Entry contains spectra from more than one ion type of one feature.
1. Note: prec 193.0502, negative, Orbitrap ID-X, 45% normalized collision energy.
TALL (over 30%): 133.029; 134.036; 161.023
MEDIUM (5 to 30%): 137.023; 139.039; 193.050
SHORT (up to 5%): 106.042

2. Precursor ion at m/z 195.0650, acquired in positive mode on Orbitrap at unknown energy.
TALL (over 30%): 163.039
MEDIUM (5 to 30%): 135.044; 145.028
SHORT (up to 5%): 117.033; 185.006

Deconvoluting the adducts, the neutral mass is 194.0575 from 193.0502 as [M-H]-, 194.0577 from 195.0650 as [M+H]+.
1. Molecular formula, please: C10H10O4
2. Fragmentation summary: from the [M-H]- precursor, 161.023 C9H5O3-, 134.036 C8H6O2-, 133.029 C8H5O2-, 106.042 C7H6O-
3. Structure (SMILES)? COC(=O)C=Cc1ccc(O)c(O)c1
4. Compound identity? Methyl caffeate
5. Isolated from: Actaea racemosa, Phellodendron chinense, Phellodendron amurense, among others
